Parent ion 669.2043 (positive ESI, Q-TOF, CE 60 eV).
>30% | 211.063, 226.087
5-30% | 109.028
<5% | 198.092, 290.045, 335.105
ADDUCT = [2M+H]+
FORMULA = C16H18N2O4S
FRAGMENTS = 226.087 C14H12NO2+, 109.028 C6H5O2+
SMILES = CCNS(=O)(=O)c1ccc2c(c1)N(C(=O)c1occc1C)CC2
NAME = N-ethyl-1-(3-methylfuran-2-carbonyl)-2,3-dihydro-1H-indole-6-sulfonamide
